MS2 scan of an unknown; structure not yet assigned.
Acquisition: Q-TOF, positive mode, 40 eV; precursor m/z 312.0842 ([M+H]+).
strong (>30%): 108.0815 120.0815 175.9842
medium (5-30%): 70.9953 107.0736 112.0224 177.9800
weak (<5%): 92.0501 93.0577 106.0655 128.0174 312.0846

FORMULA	C13H17N3O2S2
SMILES	Cc1nc(C)c(S(=O)(=O)NCCc2ccncc2C)s1
